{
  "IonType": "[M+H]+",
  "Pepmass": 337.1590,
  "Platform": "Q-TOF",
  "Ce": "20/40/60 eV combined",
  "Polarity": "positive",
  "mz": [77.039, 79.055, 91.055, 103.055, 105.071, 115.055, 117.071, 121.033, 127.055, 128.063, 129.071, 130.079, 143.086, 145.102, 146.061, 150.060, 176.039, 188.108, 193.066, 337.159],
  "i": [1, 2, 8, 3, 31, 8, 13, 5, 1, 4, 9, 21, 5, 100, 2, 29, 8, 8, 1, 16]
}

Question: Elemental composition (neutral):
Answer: C17H24N2O3S
Question: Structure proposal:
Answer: Cc1ccccc1C(NC(=O)N1CCCS(=O)(=O)CC1)C1CC1
